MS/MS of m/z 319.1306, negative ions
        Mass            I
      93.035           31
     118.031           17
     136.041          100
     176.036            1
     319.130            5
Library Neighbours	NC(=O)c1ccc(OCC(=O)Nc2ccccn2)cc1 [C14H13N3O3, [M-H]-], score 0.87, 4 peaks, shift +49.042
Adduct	[M-H]-
Neutral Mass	320.1372
Candidate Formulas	C16H20N2O5 (+2.0 ppm), C11H21ClF4N4 (-3.8 ppm), C10H22F2N2O7 (-5.1 ppm), C7H19F3N8OS (+7.5 ppm), C8H23Cl2FN8 (-8.7 ppm); 45 CHNOPSFCl formulas within 10 ppm
Formula	C16H20N2O5
Precursor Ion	C16H19N2O5-
Smiles	CC1CCCN(C(=O)COc2ccc(C(N)=O)cc2)C1C(=O)O
Name	1-[2-(4-carbamoylphenoxy)acetyl]-3-methylpiperidine-2-carboxylic acid
Instrument	Bruker timsTOF Pro 2
Collision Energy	stepped 20/40/60 eV
Ccs	177.2
